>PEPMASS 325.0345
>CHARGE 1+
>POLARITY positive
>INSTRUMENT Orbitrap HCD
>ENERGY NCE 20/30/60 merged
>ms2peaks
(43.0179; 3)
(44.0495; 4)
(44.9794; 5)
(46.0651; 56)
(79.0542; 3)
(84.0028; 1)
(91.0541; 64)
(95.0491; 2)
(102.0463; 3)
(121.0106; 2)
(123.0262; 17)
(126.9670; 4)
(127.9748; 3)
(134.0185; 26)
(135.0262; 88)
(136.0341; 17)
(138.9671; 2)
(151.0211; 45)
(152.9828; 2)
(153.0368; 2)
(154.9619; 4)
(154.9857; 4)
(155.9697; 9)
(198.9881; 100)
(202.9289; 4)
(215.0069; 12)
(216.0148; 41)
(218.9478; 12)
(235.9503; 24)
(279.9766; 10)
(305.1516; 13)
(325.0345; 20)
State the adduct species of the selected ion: [M+H]+. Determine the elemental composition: C10H16N2O4S3. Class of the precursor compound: 2,3,5-trisubstituted thiophenes. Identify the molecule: dorzolamide. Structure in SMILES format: CCNC1CC(C)S(=O)(=O)c2sc(S(N)(=O)=O)cc21.
